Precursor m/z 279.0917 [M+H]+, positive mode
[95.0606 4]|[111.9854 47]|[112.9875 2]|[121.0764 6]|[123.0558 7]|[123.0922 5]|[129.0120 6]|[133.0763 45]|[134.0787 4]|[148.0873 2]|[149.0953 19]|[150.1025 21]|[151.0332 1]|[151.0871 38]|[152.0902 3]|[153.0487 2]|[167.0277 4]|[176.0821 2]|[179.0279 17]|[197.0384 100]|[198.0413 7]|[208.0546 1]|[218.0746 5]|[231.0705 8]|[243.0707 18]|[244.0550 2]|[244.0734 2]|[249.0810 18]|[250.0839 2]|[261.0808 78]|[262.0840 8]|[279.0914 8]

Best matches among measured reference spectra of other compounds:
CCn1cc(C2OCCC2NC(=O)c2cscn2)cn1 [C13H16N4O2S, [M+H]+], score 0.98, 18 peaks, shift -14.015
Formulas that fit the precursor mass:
C12H14N4O2S (+2.4 ppm), C11H16ClF5 (-5.9 ppm), C6H17Cl2FN6O (+6.9 ppm); 35 CHNOPSFCl formulas within 10 ppm
Molecular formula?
C12H14N4O2S
Write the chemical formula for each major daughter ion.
261.0808 C12H13N4OS+, 197.0384 C8H9N2O2S+, 151.0871 C8H11N2O+, 133.0763 C8H9N2+, 111.9854 C4H2NOS+
What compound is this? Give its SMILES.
Cn1cc(C2OCCC2NC(=O)c2cscn2)cn1
Which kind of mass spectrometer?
Bruker timsTOF Pro 2
Energy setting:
20 eV
Collision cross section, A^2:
164.4
